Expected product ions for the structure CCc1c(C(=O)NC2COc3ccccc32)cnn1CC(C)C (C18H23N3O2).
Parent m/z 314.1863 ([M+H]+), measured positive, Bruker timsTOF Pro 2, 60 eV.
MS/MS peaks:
68.013 27
69.045 104
81.045 21
85.040 58
91.055 435
95.024 33
95.061 132
97.076 327
98.061 26
108.032 43
119.050 35
123.056 999
140.082 117
